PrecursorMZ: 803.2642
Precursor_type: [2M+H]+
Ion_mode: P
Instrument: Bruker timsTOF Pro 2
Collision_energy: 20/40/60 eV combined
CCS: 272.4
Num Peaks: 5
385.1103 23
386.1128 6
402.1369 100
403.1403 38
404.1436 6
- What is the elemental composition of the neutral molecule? C22H16FN5O2
